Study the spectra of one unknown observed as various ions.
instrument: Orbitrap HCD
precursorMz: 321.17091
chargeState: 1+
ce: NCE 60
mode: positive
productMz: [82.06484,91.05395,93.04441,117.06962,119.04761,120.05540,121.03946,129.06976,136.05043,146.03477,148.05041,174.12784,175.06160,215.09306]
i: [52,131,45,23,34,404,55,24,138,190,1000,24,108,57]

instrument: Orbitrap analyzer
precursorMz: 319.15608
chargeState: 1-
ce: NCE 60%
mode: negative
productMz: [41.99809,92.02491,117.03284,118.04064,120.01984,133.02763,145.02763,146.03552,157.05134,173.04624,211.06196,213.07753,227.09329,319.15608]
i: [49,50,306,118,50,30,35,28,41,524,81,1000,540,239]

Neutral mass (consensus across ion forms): 320.1636 from 321.17091 as [M+H]+; 320.1634 from 319.15608 as [M-H]-
Elemental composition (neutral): C19H20N4O. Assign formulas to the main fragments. from the [M-H]- precursor, 227.09329 C12H11N4O-; 213.07753 C11H9N4O-; 173.04624 C8H5N4O-; 118.04064 C6H4N3-; 117.03284 C6H3N3-. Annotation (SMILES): CC1CN(C(=O)c2cnc3nc[nH]c3c2)CCC1c1ccccc1.
